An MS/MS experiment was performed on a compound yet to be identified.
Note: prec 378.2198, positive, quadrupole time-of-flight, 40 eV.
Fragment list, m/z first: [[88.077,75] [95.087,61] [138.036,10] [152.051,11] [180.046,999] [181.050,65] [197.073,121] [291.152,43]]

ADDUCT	[M+H]+
FORMULA	C20H28FN3O3
SMILES	CC(=O)Nc1ccc(F)c(C(=O)NCC2(N3CCOCC3)CCCCC2)c1
